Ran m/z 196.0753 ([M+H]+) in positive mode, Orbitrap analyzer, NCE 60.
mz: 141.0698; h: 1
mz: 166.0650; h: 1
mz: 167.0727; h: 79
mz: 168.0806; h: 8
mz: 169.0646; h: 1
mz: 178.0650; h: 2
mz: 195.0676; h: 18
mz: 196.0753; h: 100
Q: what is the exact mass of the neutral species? 195.0684
What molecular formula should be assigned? C13H9NO
Formula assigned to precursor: C13H10NO+
Degrees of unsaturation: 10
Any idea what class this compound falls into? Quinolines and derivatives
Which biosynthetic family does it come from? Alkaloids; Anthranilic acid alkaloids
Any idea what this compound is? acridone
Compound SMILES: O=c1c2ccccc2[nH]c2ccccc12
